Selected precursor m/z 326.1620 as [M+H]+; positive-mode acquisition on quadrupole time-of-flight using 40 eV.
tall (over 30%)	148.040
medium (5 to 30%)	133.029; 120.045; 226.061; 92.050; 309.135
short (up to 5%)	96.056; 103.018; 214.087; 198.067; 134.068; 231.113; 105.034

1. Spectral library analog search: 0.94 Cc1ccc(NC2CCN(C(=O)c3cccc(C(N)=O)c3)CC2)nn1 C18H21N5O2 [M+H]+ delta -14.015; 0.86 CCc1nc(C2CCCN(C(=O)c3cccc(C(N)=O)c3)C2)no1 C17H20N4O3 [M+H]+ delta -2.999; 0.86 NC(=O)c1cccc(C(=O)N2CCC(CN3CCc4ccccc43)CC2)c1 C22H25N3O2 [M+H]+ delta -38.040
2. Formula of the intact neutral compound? C17H19N5O2
3. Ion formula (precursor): C17H20N5O2+
4. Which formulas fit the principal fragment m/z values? 148.040 C8H6NO2+; 133.029 C8H5O2+; 120.045 C7H6NO+
5. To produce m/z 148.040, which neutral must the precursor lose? C9H14N4
6. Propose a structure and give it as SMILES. NC(=O)c1cccc(C(=O)N2CCC(Nc3cccnn3)CC2)c1
7. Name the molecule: 3-{4-[(pyridazin-3-yl)amino]piperidine-1-carbonyl}benzamide
